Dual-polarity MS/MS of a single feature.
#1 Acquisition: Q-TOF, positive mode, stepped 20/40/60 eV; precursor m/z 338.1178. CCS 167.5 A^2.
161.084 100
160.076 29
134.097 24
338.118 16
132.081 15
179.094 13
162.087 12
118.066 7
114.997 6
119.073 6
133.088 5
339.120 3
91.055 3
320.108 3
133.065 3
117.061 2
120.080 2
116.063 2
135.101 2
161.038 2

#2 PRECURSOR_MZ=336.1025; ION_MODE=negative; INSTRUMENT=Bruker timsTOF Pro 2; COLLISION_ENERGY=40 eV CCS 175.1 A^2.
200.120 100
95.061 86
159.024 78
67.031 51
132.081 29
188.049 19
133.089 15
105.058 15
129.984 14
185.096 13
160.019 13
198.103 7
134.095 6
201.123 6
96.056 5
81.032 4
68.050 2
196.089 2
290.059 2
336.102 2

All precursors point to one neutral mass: 337.1105 from 338.1178 as [M+H]+; 337.1098 from 336.1025 as [M-H]-.
- What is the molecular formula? C15H19N3O4S
- Assign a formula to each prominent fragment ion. from the [M-H]- precursor, 188.049 C6H10N3O2S-, 159.024 C5H7N2O2S-, 132.081 C9H10N-, 95.061 C5H7N2-, 67.031 C3H3N2-
- Annotated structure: CCn1nccc1S(=O)(=O)N(C)c1cccc(CCC(=O)O)c1
